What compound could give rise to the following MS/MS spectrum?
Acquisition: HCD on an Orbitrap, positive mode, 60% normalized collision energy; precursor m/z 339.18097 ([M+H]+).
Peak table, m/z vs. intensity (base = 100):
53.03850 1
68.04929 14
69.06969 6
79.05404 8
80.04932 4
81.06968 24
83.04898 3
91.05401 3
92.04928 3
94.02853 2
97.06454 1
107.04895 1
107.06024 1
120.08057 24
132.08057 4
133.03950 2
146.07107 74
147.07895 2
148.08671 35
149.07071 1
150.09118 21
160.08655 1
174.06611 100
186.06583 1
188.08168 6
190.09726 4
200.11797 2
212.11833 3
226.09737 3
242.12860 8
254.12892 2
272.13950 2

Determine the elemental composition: C19H22N4O2
Any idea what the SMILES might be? Cc1nc2ccc(NC(=O)CC3(n4cccc4)CCOCC3)cc2[nH]1
